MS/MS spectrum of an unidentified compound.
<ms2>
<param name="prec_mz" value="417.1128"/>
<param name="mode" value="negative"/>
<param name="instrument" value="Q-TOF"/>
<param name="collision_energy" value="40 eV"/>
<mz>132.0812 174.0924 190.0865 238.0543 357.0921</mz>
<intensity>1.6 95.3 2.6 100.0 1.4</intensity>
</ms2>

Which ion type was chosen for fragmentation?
[M-H]-
Identify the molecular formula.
C20H22N2O6S
SMILES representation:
COC(=O)c1ccc(C)c(NS(=O)(=O)c2ccc3c(c2)CC(C)N3C(C)=O)c1O
